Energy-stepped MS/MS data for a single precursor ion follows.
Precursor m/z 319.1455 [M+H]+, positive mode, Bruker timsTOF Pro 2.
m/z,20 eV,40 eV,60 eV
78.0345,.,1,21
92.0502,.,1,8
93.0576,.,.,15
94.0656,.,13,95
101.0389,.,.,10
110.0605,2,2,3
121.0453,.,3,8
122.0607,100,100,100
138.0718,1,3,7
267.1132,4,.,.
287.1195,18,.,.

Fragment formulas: 287.1195 C16H16FN2O2+; 94.0656 C6H8N+; 93.0576 C6H7N+. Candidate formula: C17H19FN2O3. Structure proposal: COC(C)(C(=O)NCc1ccc(C)[nH]c1=O)c1ccccc1F.
